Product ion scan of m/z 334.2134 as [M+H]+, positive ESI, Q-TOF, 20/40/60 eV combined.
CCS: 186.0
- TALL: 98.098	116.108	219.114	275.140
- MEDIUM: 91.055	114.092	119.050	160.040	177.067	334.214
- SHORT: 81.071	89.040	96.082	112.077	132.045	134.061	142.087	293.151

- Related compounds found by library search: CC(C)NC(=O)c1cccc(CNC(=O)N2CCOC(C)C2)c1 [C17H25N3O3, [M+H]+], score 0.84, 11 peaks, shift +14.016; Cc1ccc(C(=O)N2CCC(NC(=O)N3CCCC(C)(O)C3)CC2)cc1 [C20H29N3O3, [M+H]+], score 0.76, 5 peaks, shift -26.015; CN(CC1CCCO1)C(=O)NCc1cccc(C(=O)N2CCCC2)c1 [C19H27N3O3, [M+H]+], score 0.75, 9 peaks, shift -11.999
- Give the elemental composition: C18H27N3O3
- Fragment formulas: 275.140 C15H19N2O3+, 219.114 C12H15N2O2+, 160.040 C9H6NO2+, 119.050 C8H7O+, 116.108 C6H14NO+, 114.092 C6H12NO+, 98.098 C6H12N+, 91.055 C7H7+
- Neutral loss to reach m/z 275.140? C3H9N
- What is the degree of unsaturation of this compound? 7
- Proposed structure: CC(C)NC(=O)c1cccc(CNC(=O)N2CC(C)OC(C)C2)c1
- Identity: 2,6-dimethyl-N-({3-[(propan-2-yl)carbamoyl]phenyl}methyl)morpholine-4-carboxamide
